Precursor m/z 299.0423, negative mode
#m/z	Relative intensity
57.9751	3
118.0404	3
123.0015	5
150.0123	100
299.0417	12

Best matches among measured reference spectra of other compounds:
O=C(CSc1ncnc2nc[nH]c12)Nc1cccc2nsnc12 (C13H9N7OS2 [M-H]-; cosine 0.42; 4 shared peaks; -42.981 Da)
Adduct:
[M-H]-
Computed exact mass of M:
300.0503
Based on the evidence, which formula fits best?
C14H12N4S2
Which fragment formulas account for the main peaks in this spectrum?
150.0123 C6H4N3S-
Best-matching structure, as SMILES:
Cc1ccc(NC(=S)Nc2ccc3nsnc3c2)cc1
Instrument:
Orbitrap ID-X
CE:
NCE 15/20/60 merged
